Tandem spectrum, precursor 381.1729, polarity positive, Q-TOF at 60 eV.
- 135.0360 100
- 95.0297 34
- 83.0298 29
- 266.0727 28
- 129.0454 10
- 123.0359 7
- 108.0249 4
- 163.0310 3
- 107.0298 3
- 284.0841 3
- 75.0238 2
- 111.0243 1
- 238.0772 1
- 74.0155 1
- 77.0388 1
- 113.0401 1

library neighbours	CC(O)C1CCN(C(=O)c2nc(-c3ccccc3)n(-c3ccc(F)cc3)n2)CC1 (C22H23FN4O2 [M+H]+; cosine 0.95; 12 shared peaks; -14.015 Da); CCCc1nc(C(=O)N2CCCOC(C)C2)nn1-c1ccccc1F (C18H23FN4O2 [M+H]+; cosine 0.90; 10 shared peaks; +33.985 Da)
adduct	[M+H]+
neutral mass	380.1649
formula	C21H21FN4O2
precursor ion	C21H22FN4O2+
fragments	266.0727 C15H9FN3O+, 95.0297 C6H4F+
smiles	CC(C)(O)C1CN(C(=O)c2nc(-c3ccccc3)n(-c3ccc(F)cc3)n2)C1
